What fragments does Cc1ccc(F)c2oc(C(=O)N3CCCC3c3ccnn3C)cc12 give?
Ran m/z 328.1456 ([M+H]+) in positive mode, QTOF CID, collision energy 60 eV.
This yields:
peak_list = [
    (75.024,3),
    (83.061,5),
    (95.030,3),
    (95.061,3),
    (101.039,18),
    (121.046,100),
    (149.040,4),
    (177.035,96)
]
CCS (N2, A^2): 181.8
